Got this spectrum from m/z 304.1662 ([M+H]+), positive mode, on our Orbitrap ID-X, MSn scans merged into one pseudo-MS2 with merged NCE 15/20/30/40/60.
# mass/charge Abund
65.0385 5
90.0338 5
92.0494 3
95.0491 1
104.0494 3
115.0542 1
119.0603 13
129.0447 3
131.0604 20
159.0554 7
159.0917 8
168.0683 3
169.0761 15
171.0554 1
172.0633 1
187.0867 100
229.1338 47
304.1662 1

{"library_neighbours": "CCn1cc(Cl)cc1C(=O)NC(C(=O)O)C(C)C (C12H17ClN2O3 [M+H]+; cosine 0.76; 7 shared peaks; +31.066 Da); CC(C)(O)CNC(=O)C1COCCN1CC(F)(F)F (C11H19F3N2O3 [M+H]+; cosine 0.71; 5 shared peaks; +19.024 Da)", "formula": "C16H21N3O3", "precursor_ion": "C16H22N3O3+", "fragments": "229.1338 C14H17N2O+, 187.0867 C11H11N2O+, 169.0761 C11H9N2+, 168.0683 C11H8N2+, 159.0917 C10H11N2+, 159.0554 C9H7N2O+, 131.0604 C8H7N2+, 119.0603 C7H7N2+", "groups": "carbamate, benzene ring", "smiles": "CCCn1c(=O)c(CCCOC(=O)NC)nc2ccccc21", "name": "Bamaquimast"}
